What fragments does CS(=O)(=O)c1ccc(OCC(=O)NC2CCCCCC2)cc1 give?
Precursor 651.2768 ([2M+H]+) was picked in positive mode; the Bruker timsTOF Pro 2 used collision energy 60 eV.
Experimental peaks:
• {185.0277, 100} "C8H9O3S+"
• {230.0487, 53} "C9H12NO4S+"
• {326.1431, 9} "C16H24NO4S+"
• {97.1021, 8} "C7H13+"
• {106.0416, 5} "C7H6O+"
Collision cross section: 252.8
